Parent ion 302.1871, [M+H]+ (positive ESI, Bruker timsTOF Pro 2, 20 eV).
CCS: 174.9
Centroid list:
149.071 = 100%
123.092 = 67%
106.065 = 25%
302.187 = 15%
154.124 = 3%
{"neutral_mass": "301.1790", "formula": "C17H23N3O2", "smiles": "CC(NC(=O)NCC12CC1COC21CCC1)c1ccccn1"}
